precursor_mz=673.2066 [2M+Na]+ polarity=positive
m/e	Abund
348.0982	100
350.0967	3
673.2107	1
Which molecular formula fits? C16H20ClNO4. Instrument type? Bruker timsTOF Pro 2. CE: 20 eV. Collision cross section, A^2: 246.9.
